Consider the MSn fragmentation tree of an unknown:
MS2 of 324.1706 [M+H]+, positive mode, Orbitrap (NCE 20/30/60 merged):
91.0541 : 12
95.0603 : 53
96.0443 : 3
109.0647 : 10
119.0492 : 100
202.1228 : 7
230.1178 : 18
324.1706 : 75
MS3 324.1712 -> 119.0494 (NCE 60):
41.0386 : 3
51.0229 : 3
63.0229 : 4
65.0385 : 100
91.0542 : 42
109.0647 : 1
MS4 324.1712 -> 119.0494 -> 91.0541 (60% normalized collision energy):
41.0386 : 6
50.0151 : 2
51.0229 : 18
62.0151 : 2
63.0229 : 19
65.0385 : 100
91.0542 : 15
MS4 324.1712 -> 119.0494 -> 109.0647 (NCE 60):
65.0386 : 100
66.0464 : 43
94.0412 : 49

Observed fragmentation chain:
C19H22N3O2+ -(C11H15N3O)-> C8H7O+ -(CO)-> C7H7+
Top-ranked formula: C19H21N3O2
SMILES: N1(C(=O)c2ccc(C)cc2)CCCC(C(=O)Nc2ccncc2)C1
